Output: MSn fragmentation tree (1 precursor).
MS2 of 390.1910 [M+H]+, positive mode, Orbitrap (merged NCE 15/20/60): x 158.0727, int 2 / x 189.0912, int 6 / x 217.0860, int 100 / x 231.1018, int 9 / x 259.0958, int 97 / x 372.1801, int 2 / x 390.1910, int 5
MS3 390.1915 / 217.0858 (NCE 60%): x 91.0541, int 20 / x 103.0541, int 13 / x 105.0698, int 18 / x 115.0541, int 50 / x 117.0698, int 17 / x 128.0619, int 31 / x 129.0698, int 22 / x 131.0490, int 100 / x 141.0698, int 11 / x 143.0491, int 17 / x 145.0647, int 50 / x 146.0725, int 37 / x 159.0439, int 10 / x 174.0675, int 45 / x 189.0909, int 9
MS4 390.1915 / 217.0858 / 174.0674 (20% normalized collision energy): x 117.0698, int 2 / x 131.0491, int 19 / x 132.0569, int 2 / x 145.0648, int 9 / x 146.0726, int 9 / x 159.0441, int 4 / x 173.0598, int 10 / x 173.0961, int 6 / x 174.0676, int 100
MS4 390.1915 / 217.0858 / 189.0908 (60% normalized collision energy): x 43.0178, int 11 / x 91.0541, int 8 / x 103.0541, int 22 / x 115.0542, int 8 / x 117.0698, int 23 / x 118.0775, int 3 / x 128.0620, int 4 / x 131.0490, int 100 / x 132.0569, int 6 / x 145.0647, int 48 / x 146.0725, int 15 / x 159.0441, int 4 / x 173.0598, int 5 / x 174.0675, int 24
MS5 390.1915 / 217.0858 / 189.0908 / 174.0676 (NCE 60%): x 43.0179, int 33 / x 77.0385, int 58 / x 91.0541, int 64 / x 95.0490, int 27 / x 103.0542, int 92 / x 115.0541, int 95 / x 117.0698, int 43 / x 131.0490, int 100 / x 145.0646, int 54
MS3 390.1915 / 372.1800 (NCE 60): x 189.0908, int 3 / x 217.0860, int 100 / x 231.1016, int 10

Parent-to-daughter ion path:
C21H28NO6+, minus C8H15NO3 gives C13H13O3+, minus C2H3O gives C11H10O2+
C21H28NO6+, minus C8H15NO3 gives C13H13O3+, minus CO gives C12H13O2+, minus CH3 gives C11H10O2+
C21H28NO6+, minus H2O gives C21H26NO5+
{"formula": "C21H27NO6", "class": "Amino acids, peptides, and analogues", "name": "EiM07-28543", "smiles": "COc1ccc2c(C)c(CCC(=O)NC(CC(C)C)C(=O)O)c(=O)oc2c1C"}
